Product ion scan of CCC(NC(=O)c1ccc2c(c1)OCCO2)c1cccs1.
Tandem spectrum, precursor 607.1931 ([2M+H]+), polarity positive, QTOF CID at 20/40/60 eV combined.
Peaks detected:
Dominant: 125.0423 [C7H9S+]; 180.0663 [C9H10NO3+]; 304.1006 [C16H18NO3S+]. Intermediate: 97.0108 [C5H5S+]; 137.0597 [C8H9O2+]; 163.0396 [C9H7O3+]; 220.0974 [C12H14NO3+]. Minor: 127.0401.
